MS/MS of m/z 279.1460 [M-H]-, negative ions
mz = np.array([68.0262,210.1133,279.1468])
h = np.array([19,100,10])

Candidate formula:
C13H20N4O3
Which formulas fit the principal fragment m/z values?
210.1133 C11H16NO3-, 68.0262 C2H2N3-
Structural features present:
carboxylic acid; amide; piperidine
Report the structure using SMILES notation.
O=C(O)CCC1CCCN(C(=O)CCn2cncn2)C1
Instrument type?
Bruker timsTOF Pro 2
Collision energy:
20 eV
Collision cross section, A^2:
163.9
